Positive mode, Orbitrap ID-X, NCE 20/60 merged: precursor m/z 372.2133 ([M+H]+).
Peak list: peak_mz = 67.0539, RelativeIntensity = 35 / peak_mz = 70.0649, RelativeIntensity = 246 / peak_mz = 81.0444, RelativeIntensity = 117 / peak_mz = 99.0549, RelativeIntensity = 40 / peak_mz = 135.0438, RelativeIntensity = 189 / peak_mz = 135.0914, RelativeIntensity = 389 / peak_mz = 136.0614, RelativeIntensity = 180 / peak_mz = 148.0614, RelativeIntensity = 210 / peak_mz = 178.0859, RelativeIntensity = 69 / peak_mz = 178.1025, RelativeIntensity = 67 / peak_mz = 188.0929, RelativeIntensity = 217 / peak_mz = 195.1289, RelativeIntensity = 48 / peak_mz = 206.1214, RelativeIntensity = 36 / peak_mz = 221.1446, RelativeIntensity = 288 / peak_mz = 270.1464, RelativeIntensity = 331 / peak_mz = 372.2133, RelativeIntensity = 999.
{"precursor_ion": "C18H26N7O2+", "diagnostic_ions": "136.0614 = protonated adenine", "formula": "C18H25N7O2", "smiles": "CC(CO)(CO)Cn1cnc2c(N3CCCC(c4ccn[nH]4)C3)ncnc21"}
